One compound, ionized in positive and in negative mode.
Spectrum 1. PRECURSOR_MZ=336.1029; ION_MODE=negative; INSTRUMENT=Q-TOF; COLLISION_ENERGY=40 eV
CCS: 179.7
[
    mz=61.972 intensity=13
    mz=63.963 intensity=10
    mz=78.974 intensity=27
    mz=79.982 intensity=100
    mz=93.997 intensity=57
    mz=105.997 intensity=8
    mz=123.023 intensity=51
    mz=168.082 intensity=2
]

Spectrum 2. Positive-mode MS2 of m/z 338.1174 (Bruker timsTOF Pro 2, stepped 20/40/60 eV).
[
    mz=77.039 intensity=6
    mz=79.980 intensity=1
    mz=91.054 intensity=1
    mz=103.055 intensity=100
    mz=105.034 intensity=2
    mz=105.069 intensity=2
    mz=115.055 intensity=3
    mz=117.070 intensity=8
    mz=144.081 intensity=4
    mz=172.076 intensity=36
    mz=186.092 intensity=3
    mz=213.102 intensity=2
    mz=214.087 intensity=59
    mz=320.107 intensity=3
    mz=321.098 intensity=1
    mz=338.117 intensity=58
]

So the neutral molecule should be 337.1102 from 336.1029 as [M-H]-, 337.1101 from 338.1174 as [M+H]+.
{"formula": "C15H19N3O4S", "fragments": "from the [M-H]- precursor, 123.023 C2H7N2O2S-, 93.997 CH4NO2S-, 79.982 H2NO2S-, 78.974 HNO2S-, 61.972 NOS-", "smiles": "Cc1nc(CCC(=O)NCCS(N)(=O)=O)oc1-c1ccccc1"}
